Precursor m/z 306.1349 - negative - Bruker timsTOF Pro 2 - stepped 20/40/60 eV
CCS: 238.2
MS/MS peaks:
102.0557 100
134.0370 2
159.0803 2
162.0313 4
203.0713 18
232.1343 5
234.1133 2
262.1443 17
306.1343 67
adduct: [M-H]-
precursor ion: C16H20NO5-
fragments: 262.1443 C15H20NO3-; 232.1343 C14H18NO2-; 203.0713 C12H11O3-; 162.0313 C9H6O3-; 102.0557 C4H8NO2-
formula: C16H21NO5
rdbe: 7
groups: carboxylic acid; amide; benzene ring
smiles: c1cc2c(cc1CCC(=O)N(CC)CC(=O)O)OCCCO2
